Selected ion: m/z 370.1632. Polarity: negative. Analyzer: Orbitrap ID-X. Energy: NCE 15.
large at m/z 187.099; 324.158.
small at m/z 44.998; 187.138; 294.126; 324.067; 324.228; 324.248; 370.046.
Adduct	[M+HCOO]-
Formula	C16H19N7O
Precursor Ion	C17H20N7O3-
Neutral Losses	CH2O2 (formic acid from the adduct) to 324.158
Smiles	CCn1cc(NC(=O)N2CCN(c3ccc(C#N)cn3)CC2)cn1
